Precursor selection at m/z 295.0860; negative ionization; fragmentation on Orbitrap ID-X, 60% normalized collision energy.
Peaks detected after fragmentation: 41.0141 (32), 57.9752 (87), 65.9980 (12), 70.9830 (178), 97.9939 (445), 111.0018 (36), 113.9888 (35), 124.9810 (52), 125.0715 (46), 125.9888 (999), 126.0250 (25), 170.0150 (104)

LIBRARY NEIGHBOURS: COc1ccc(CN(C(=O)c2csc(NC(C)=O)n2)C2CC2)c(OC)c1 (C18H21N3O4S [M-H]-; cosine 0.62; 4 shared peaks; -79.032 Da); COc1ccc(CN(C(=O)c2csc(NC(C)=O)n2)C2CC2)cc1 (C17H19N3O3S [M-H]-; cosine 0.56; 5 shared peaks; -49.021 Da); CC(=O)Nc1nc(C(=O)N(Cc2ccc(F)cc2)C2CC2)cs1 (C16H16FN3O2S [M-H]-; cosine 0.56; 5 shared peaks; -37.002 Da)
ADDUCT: [M-H]-
FORMULA: C12H16N4O3S
RDBE: 7
SMILES: n1c(NCC2CCCO2)sc2c(C(=O)OCC)ncn12
